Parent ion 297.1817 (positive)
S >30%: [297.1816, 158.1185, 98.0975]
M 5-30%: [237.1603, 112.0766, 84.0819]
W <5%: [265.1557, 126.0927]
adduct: [M+H]+
formula: C15H24N2O4
rdbe: 5
smiles: COC(=O)C1(C)CCCN(C(=O)C2CCCCC(=O)N2)C1
instrument: Bruker timsTOF Pro 2
collision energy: 20/40/60 eV combined
ccs: 170.3
